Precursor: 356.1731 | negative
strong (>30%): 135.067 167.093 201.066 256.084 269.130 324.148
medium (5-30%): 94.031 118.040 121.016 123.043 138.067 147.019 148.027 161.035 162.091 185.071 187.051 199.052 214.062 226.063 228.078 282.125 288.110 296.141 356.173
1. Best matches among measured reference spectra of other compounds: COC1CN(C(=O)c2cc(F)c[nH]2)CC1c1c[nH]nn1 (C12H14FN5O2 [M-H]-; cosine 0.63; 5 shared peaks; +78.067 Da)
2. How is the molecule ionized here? [M-H]-
3. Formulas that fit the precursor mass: C18H23N5O3 (+0.8 ppm), C10H27N7O5S (+2.6 ppm), C11H28N5O6P (+7.4 ppm), C18H28FNO3S (+8.4 ppm), C14H27N7S2 (+9.6 ppm); 45 CHNOPSFCl formulas within 10 ppm
4. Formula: C18H23N5O3
5. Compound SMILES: COC1CN(C(=O)c2ccc(OC3CCCC3)nc2)CC1c1c[nH]nn1
6. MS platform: Bruker timsTOF Pro 2
7. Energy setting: 40 eV
8. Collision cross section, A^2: 201.3
